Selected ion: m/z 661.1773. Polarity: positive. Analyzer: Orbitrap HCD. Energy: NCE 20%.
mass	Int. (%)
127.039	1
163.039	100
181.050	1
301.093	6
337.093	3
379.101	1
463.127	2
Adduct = [M+H]+
Formula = C31H32O16
Fragments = 301.093 C13H17O8+, 163.039 C9H7O3+
Smiles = CC(O)(CC(=O)O)CC(=O)OC1C(OC(=O)C=Cc2ccc(O)c(O)c2)CC(O)(C(=O)O)CC1OC(=O)C=Cc1ccc(O)c(O)c1
